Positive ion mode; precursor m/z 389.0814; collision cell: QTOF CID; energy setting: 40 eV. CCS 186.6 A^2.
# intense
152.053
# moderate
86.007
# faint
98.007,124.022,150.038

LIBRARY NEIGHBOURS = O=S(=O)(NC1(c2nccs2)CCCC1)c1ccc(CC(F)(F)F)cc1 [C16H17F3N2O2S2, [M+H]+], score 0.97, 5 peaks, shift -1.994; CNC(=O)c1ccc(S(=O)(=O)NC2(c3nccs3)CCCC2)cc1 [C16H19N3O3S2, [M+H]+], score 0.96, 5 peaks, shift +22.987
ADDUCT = [M+H]+
CANDIDATE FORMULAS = C16H18F2N2O3S2 (+3.7 ppm), C11H19ClFN4O6P (+6.8 ppm), C14H17F5N2OS2 (+10.0 ppm); 206 CHNOPSFCl formulas within 10 ppm
FORMULA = C16H18F2N2O3S2
SMILES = O=S(=O)(NC1(c2nccs2)CCCC1)c1ccc(OCC(F)F)cc1
NAME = 4-(2,2-difluoroethoxy)-N-[1-(1,3-thiazol-2-yl)cyclopentyl]benzene-1-sulfonamide
